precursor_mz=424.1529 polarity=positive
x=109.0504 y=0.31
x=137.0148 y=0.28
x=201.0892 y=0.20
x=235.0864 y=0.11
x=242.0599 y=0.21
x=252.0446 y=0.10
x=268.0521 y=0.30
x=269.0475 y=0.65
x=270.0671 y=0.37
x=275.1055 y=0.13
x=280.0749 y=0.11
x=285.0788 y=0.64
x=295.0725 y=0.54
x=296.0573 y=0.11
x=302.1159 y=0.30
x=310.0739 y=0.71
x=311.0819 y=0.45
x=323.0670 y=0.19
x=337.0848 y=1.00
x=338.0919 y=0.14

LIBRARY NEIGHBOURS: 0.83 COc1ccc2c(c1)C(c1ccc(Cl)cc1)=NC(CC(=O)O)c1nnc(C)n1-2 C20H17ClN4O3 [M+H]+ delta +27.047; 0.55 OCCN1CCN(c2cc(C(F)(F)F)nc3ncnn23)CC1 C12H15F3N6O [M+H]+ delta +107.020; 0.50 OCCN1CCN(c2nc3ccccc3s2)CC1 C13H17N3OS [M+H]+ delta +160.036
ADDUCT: [M+H]+
FORMULA: C22H22ClN5O2
FRAGMENTS: 337.0848 C18H14ClN4O+, 310.0739 C17H13ClN3O+, 302.1159 C15H17ClN5+, 285.0788 C16H14ClN2O+, 270.0671 C16H13ClNO+
CLASS: Organoheterocyclic compounds > Benzodiazepines > 1,4-benzodiazepines
SMILES: CCNC(=O)CC1N=C(c2ccc(Cl)cc2)c2cc(OC)ccc2-n2c(C)nnc21
INSTRUMENT: Orbitrap ID-X
COLLISION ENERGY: NCE 60%
